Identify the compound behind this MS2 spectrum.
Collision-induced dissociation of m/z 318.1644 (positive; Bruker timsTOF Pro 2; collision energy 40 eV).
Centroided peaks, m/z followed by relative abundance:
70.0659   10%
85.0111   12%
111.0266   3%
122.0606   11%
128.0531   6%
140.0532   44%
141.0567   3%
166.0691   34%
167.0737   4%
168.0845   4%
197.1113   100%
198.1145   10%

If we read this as [M+H]+, the neutral should be 318.1644 - 1.0073 = 317.1571 Da.
We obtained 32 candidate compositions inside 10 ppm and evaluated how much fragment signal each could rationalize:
C14H24FN3O2S -0.6 ppm, 90%
C15H28NO2PS -2.2 ppm, 47%
C17H23N3OS +3.0 ppm, 91%
C14H27N3OS2 -7.7 ppm, 89%
C10H20FN9S +7.8 ppm, 84%
Best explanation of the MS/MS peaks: C17H23N3OS (+3.0 ppm, RDBE 8).
Candidate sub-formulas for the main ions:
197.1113 C10H17N2S+, loss of C7H7NO
168.0845 C9H14NS+, loss of C8H10N2O
166.0691 C9H12NS+, loss of C8H12N2O
140.0532 C7H10NS+, loss of C10H14N2O
128.0531 C6H10NS+, loss of C11H14N2O
122.0606 C7H8NO+, loss of C10H16N2S
70.0659 C4H8N+, loss of C13H16N2OS
The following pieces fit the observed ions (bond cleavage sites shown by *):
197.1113 *N(C)C1CCCc2nc(CC)sc21
168.0845 *C1CCCc2nc(CC)sc21
166.0691 *C1CCCc2nc(CC)sc21
140.0532 *CCc1nc(CC)sc1*
Verdict: c12nc(CC)sc1C(N(C)C(=O)c1[nH]c(C)cc1C)CCC2 (formula C17H23N3OS).
